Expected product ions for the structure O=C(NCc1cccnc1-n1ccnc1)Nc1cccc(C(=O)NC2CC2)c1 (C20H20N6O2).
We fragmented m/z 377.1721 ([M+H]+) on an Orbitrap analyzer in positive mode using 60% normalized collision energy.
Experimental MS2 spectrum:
* 65.0385;0.093
* 92.0494;0.443 "C6H6N+"
* 108.0444;0.080
* 110.0600;0.517
* 120.0444;0.901 "C7H6NO+"
* 131.0604;0.331 "C8H7N2+"
* 133.0397;0.083 "C7H5N2O+"
* 146.0236;0.216 "C8H4NO2+"
* 156.0556;0.058 "C9H6N3+"
* 158.0713;0.943 "C9H8N3+"
* 159.0792;0.048 "C9H9N3+"
* 201.0772;1.000 "C10H9N4O+"
